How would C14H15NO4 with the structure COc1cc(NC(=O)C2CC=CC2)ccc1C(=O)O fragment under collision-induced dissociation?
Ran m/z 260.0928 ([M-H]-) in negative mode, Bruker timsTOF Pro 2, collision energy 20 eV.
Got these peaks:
260.0932 61
192.0326 23
178.0161 57
122.0626 100
